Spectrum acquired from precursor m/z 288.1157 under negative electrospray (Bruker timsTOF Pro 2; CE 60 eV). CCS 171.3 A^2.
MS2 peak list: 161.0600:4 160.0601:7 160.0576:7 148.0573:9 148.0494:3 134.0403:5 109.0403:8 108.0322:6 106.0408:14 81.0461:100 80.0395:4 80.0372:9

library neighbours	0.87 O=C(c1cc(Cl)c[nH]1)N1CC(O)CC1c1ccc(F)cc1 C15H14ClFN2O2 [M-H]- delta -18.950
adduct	[M-H]-
formula	C15H16FN3O2
smiles	Cc1[nH]ncc1C(=O)N1CC(O)CC1c1ccc(F)cc1
